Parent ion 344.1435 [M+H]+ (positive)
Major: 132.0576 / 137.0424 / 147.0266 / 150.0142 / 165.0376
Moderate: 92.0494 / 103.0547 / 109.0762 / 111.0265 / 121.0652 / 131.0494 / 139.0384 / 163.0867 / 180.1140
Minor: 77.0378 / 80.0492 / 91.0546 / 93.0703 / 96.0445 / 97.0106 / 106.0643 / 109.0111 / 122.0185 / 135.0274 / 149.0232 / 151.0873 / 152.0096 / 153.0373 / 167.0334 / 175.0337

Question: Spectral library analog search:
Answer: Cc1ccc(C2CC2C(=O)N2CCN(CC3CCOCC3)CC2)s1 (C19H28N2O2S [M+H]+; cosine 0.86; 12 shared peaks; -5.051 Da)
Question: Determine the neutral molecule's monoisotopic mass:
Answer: 343.1354
Question: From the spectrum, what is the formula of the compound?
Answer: C18H21N3O2S
Question: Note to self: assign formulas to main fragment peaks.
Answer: 165.0376 C9H9OS+; 147.0266 C9H7S+; 137.0424 C8H9S+; 109.0762 C6H9N2+; 92.0494 C6H6N+
Question: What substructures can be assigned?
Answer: amide; pyridine; thiophene
Question: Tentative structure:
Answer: Cc1ccc(C2CC2C(=O)NCCC(=O)NCc2cccnc2)s1
Question: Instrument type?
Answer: Bruker timsTOF Pro 2
Question: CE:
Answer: 40 eV
Question: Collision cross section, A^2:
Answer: 174.7
